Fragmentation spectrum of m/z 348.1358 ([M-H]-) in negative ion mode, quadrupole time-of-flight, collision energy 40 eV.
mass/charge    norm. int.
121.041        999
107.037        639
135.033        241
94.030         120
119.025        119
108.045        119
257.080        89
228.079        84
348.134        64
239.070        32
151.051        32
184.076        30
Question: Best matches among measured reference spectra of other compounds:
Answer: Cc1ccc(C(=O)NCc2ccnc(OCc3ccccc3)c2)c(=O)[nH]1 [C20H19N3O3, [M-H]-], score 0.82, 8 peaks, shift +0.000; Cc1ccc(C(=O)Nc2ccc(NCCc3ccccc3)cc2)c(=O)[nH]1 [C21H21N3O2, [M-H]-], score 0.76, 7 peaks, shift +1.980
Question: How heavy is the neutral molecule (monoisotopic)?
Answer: 349.1426
Question: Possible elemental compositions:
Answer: C20H19N3O3 (+1.2 ppm), C8H19F4N9S (+3.0 ppm), C12H23F4N3O2S (-4.7 ppm), C11H26F2N3O3PS (+8.7 ppm); 64 CHNOPSFCl formulas within 10 ppm
Question: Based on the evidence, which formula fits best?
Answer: C20H19N3O3
Question: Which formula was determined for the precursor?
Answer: C20H18N3O3-
Question: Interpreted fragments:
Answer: 135.033 C7H5NO2-, 121.041 C6H5N2O-, 107.037 C6H5NO-
Question: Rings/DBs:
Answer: 13
Question: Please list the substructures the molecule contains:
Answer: amide, benzene ring, pyridine
Question: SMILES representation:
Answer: c1(CNC(=O)c2ccc(C)[nH]c2=O)cccnc1OCc1ccccc1
